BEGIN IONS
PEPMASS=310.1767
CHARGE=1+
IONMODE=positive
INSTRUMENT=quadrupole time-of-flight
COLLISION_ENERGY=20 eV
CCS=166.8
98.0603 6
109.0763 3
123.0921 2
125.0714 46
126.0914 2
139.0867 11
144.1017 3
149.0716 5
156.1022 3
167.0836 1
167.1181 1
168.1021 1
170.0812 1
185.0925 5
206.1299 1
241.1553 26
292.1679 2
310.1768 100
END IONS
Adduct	[M+H]+
Formula	C15H23N3O4
Smiles	Cc1nn(C)c(C)c1OCC(=O)N(CC(C)C(=O)O)C1CC1
